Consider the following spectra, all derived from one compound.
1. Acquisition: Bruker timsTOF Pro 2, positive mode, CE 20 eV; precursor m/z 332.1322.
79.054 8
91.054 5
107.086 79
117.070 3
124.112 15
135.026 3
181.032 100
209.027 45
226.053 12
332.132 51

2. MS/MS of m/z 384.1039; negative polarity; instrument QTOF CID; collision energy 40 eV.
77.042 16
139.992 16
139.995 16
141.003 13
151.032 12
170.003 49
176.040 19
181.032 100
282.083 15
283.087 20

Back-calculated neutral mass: 349.1355 from 332.1322 as [M+H-H2O]+, 349.1345 from 384.1039 as [M+Cl]-.
What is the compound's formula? C18H23NO4S
Label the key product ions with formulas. from the [M+Cl]- precursor, 282.083 C13H16NO4S-, 181.032 C9H9O2S-, 141.003 C6H5O2S-
Proposed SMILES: O=C(NCC1(C2(O)CCC2)CC1)C1CCS(=O)(=O)c2ccccc21
